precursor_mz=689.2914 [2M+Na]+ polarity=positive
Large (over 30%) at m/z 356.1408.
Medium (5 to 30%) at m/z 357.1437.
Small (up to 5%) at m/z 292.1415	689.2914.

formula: C17H23N3O2S
instrument: Bruker timsTOF Pro 2
collision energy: 20 eV
ccs: 277.6
